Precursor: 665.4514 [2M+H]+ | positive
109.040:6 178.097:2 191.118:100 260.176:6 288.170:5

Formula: C18H28N4O2
Precursor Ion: C36H57N8O4+
Groups: amide, pyrrolidine, pyrazole
Smiles: Cc1c(C(=O)N2CCCC2C(=O)N(C)C)cnn1C1CCCCC1
Name: 1-(1-cyclohexyl-5-methyl-1H-pyrazole-4-carbonyl)-N,N-dimethylpyrrolidine-2-carboxamide
Instrument: Bruker timsTOF Pro 2
Collision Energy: 60 eV
Ccs: 260.5
